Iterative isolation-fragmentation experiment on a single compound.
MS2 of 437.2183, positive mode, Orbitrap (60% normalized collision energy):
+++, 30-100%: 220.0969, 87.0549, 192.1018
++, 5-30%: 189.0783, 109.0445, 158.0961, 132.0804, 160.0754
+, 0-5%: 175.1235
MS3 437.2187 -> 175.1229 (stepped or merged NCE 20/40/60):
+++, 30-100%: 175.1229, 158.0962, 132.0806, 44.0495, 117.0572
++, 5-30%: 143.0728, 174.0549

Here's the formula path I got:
C24H29N4O4+ -(C13H14N2O4)-> C11H15N2+
{"adduct": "[M+H]+", "formula": "C24H28N4O4", "smiles": "COc1ccc(N2CC(NC(=O)NCCn3c(C)cc4ccccc43)CC2=O)cc1OC"}
